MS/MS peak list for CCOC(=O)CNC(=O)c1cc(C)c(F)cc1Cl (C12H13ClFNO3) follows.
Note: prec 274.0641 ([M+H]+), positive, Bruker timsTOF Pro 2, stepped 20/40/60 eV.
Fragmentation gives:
STRONG (over 30%) at m/z 143.0064 [C7H5ClF+] 171.0013 [C8H5ClFO+].
MEDIUM (5 to 30%) at m/z 107.0296 [C7H4F+] 108.0370 [C7H5F+] 116.9905.
WEAK (up to 5%) at m/z 83.0292.
